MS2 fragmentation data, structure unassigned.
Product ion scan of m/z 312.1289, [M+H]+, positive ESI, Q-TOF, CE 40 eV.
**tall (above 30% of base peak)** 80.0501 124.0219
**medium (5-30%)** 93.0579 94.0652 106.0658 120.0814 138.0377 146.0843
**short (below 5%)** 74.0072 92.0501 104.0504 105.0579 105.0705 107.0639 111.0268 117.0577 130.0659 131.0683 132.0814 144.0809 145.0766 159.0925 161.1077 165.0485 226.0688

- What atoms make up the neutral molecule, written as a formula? C16H17N5S
- Connectivity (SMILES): c1(CSCc2nnnn2-c2c(C)cccc2C)ccncc1
